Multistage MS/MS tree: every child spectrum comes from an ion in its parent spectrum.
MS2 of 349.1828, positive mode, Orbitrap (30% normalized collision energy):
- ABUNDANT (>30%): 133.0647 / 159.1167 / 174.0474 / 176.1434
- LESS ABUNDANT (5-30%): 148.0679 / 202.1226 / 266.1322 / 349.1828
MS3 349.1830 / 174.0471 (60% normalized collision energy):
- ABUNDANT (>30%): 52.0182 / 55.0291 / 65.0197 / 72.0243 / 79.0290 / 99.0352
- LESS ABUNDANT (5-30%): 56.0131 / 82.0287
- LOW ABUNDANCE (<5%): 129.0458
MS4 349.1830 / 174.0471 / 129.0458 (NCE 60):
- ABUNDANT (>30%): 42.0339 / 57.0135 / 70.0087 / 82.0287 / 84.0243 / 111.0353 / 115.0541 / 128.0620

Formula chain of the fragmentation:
C18H23F2N4O+, minus C12H17N gives C6H6F2N3O+, minus CFN gives C5H6FN2O+
Adduct	[M+H]+
Formula	C18H22F2N4O
Smiles	Cc1cc(C)cc(C2CCN(C(=O)Nc3cnn(CC(F)F)c3)C2)c1
